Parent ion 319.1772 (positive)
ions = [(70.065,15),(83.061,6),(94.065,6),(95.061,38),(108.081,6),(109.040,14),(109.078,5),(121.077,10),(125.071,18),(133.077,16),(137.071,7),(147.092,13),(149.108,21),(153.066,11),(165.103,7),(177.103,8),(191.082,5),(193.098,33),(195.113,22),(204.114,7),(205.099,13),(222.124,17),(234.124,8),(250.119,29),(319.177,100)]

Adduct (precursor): [M+H]+
Formula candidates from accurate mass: C8H24ClFN8O2 (+1.4 ppm), C16H22N4O3 (+2.3 ppm), C11H23ClN8O (+5.0 ppm), C13H26N4O3S (-8.3 ppm), C14H21F3N4O (+10.0 ppm); 24 CHNOPSFCl formulas within 10 ppm
Chemical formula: C16H22N4O3
Q: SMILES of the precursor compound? Cn1nccc1C1OCCCC1C(=O)N1CC(=O)N(C2CC2)C1
MS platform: Bruker timsTOF Pro 2
Which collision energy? 20/40/60 eV combined
Collision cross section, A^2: 180.0
